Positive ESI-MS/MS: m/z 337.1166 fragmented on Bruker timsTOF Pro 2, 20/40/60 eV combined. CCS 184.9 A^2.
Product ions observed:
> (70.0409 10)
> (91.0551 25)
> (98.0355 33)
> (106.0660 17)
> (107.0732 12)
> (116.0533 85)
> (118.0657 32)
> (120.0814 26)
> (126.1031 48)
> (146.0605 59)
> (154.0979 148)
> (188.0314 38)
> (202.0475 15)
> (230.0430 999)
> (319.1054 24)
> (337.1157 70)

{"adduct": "[M+H]+", "fragments": "230.0430 C8H12N3OS2+; 188.0314 C6H10N3S2+; 146.0605 C9H8NO+; 118.0657 C8H8N+", "formula": "C15H20N4OS2", "groups": "amide, thioether, benzene ring", "smiles": "Cc1ccccc1NC(=O)CSc1nnc(NCC(C)C)s1"}
